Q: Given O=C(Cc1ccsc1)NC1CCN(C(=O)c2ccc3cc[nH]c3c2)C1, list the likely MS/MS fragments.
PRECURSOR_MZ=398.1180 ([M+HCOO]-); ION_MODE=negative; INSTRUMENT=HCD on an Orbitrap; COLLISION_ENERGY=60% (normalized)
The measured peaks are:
Peak m/z = 41.9979, 44.9975, 97.0108, 111.0554, 115.0420, 116.0496, 159.0551, 209.0733, 211.0861, 226.0970, 228.1127, 254.0918
height = 21, 44, 7, 6, 3, 4, 3, 3, 80, 4, 3, 100
ion = CNO-, -, C5H5S-, C5H7N2O-, C8H5N-, C8H6N-, C9H7N2O-, -, C13H11N2O-, C13H12N3O-, C13H14N3O-, C14H12N3O2-
